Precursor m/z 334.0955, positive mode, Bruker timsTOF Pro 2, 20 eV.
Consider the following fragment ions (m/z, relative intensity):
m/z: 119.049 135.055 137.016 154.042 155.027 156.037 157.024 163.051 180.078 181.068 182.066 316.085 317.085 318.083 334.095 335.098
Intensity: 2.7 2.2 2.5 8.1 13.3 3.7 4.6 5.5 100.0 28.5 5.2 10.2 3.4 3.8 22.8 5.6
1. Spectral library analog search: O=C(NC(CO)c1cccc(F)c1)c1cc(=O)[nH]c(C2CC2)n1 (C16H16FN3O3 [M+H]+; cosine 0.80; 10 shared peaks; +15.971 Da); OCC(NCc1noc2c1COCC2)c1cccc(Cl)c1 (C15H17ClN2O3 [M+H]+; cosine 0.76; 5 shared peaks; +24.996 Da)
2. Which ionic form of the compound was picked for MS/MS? [M+H]+
3. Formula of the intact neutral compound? C16H16ClN3O3
4. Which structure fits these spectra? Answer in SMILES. OCC(NC(=O)c1cc(=O)[nH]c(C2CC2)n1)c1cccc(Cl)c1
